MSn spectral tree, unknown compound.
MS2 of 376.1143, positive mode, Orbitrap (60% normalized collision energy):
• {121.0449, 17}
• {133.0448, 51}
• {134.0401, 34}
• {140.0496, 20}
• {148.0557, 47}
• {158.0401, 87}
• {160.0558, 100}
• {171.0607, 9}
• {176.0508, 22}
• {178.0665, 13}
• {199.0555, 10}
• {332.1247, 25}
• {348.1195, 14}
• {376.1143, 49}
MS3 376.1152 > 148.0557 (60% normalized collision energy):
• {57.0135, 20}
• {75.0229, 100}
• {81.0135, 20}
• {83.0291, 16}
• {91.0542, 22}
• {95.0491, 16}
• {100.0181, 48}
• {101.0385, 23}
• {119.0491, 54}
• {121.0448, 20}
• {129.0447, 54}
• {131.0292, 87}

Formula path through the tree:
C23H16F2NO2+ -(C14H9FO2)-> C9H7FN+
ADDUCT	[M+H]+
FORMULA	C23H15F2NO2
CLASS	Phenylquinolines
SMILES	Cc1c(-c2ccc(-c3ccccc3F)cc2)nc2ccc(F)cc2c1C(=O)O
NAME	Brequinar
